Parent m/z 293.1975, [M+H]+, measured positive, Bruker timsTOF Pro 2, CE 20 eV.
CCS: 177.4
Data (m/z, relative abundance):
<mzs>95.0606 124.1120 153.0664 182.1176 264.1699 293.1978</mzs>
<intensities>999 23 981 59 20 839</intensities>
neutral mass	292.1899
precursor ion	C15H25N4O2+
fragments	182.1176 C10H16NO2+, 153.0664 C7H9N2O2+, 95.0606 C5H7N2+
formula	C15H24N4O2
rdbe	6
groups	amide; primary amine; imidazole
smiles	C1CC(NC(=O)COCc2nccn2C)CCC12CC2N
